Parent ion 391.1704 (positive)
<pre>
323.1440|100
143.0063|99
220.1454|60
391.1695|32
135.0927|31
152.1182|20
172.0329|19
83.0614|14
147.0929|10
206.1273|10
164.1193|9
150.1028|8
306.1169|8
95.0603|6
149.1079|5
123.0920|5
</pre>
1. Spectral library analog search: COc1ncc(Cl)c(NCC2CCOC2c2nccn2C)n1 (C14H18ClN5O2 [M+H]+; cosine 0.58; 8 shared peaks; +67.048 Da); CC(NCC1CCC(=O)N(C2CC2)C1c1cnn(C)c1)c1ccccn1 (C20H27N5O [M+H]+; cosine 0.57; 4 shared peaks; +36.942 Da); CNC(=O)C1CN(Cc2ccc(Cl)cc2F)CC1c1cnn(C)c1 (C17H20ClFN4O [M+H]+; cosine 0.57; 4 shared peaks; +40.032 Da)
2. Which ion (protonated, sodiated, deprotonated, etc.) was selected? [M+H]+
3. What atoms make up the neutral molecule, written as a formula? C20H24ClFN4O
4. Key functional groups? amide; tertiary amine; benzene ring; pyrrolidine; imidazole; aryl fluoride; aryl chloride
5. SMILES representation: Cn1cncc1C1CN(Cc2cccc(Cl)c2F)CC1CNC(=O)C1CC1
6. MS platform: Bruker timsTOF Pro 2
7. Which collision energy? 40 eV
8. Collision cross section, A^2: 194.1
